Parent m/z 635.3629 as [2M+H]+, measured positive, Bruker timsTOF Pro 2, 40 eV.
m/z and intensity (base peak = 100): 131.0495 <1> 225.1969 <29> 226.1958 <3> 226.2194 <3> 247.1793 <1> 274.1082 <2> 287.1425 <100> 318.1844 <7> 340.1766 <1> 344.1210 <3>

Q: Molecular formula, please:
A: C14H27N3O3S
Q: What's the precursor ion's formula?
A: C28H55N6O6S2+
Q: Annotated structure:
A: CNS(=O)(=O)NCC(=O)N1CCCC1CC1CCCCC1
